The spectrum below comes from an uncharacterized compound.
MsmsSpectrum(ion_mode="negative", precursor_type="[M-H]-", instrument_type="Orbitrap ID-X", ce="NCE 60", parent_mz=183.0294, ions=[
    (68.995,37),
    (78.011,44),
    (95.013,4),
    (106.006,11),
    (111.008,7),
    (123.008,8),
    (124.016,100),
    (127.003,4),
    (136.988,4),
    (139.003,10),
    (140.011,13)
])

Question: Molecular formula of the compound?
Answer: C8H8O5
Question: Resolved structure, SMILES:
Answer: COC(=O)c1cc(O)c(O)c(O)c1
Question: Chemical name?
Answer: Methyl gallate
Question: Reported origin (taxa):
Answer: Haematoxylum campechianum, Paeonia emodi, Galphimia glauca, Combretum quadrangulare, among others
